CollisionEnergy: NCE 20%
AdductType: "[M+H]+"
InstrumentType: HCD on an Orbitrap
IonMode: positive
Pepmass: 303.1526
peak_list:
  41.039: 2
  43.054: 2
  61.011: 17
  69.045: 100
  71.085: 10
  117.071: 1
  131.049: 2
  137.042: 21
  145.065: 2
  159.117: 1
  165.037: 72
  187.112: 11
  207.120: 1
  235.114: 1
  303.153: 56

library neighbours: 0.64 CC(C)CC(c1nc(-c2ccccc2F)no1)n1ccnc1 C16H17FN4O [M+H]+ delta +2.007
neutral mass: 302.1453
formula: C17H22N2OS
class: Phenol ethers
name: Neticonazole
smiles: CCCCCOc1ccccc1C(=CSC)n1ccnc1
